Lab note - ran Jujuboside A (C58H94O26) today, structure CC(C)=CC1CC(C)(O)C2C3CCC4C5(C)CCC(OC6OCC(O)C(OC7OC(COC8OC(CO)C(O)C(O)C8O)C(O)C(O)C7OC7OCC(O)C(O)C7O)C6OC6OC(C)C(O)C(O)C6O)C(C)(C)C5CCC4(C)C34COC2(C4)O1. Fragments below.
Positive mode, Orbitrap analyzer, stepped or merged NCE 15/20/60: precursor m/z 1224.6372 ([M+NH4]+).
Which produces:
69.033 26% C4H5O+
71.049 22% C4H7O+
83.049 26% C5H7O+
85.028 61% C4H5O2+
97.028 32% C5H5O2+
111.044 25% C6H7O2+
115.039 28% C5H7O3+
123.117 20%
129.054 35% C6H9O3+
147.065 19% C6H11O4+
225.076 21%
273.097 21%
279.108 100%
295.103 38%
309.119 21%
455.354 49% C30H47O3+
